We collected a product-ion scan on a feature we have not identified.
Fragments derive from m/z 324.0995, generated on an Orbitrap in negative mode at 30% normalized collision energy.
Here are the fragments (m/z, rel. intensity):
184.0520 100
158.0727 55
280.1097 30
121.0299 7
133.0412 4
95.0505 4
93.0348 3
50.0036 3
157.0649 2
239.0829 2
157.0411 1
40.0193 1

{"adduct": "[M-H]-", "fragments": "280.1097 C16H14N3O2-, 184.0520 C10H6N3O-, 158.0727 C9H8N3-, 121.0299 C7H5O2-, 95.0505 C6H7O-, 93.0348 C6H5O-", "neutral_losses": "CO2 (carbon dioxide) to 280.1097", "formula": "C17H15N3O4", "smiles": "Cc1ccc(CC(=O)Nc2cccc(-n3ccc(C(=O)O)n3)c2)o1"}
